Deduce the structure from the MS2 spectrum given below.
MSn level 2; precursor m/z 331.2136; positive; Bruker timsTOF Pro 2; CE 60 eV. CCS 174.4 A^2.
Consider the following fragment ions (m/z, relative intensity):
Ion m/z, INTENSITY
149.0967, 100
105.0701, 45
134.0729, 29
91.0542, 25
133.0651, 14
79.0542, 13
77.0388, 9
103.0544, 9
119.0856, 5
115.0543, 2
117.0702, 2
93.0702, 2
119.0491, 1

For [M+H]+ the neutral molecule weighs 331.2136 - 1.0073 = 330.2063.
Accurate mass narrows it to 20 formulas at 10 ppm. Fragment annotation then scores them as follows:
C15H27FN4O3 -1.2 ppm, 89%
C18H26N4O2 +2.3 ppm, 100%
C13H27ClN8 +4.9 ppm, 95%
C11H23FN10O +6.9 ppm, 99%
Tied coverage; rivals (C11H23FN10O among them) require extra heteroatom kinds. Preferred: C18H26N4O2, +2.3 ppm, RDBE 8.
Going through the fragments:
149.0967 C10H13O+, loss of C8H14N4O
134.0729 C7H8N3+, loss of C11H19NO2
133.0651 C9H9O+, loss of C9H18N4O
105.0701 C8H9+, loss of C10H18N4O2
91.0542 C7H7+, loss of C11H20N4O2; benzyl/tropylium
Explained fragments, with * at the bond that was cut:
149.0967 *Cc1cc(C)c(OC)c(C)c1
133.0651 *c1cc(C)c(OC)c(C)c1
105.0701 *c1cc(C)c(*)c(C)c1
What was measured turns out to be COc1c(C)cc(CN(C)C(=O)NCCCn2ccnc2)cc1C, i.e. C18H26N4O2.
